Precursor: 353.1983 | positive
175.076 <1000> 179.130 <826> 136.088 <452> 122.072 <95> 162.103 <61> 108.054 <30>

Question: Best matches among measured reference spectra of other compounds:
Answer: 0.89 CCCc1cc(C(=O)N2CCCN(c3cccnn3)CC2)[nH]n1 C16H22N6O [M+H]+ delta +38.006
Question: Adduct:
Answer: [M+H]+
Question: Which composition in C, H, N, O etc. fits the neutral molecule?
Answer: C20H24N4O2
Question: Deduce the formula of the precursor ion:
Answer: C20H25N4O2+
Question: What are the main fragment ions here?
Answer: 179.130 C9H15N4+, 175.076 C11H11O2+, 162.103 C9H12N3+, 136.088 C7H10N3+, 122.072 C6H8N3+
Question: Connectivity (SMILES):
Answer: O=C(c1ccc2c(c1O)CCCC2)N1CCCN(c2cccnn2)CC1
Question: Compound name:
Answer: 2-[4-(pyridazin-3-yl)-1,4-diazepane-1-carbonyl]-5,6,7,8-tetrahydronaphthalen-1-ol
Question: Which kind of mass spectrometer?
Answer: Bruker timsTOF Pro 2
Question: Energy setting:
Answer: 40 eV
Question: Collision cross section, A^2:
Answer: 180.4
